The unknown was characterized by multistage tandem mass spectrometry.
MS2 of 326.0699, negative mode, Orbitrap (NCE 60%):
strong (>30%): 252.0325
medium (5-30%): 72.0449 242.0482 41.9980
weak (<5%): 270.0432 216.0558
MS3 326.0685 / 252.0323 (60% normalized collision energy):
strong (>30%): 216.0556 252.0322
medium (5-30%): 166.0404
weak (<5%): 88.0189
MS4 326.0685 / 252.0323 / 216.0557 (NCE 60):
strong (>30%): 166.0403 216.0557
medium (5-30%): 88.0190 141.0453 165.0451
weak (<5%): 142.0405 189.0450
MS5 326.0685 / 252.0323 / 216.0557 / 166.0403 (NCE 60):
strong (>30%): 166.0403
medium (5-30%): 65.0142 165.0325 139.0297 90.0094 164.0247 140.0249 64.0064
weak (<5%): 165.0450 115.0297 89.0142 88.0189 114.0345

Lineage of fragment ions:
C17H13ClN3O2-, minus C3H6O2 gives C14H7ClN3-, minus ClH gives C14H6N3-, minus C4H2 gives C10H4N3-
1. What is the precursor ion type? [M-H]-
2. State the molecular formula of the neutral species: C17H14ClN3O2
3. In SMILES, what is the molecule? C(C)C(=O)Nc1ccccc1-c1nc2cc(Cl)ccc2[nH]c1=O
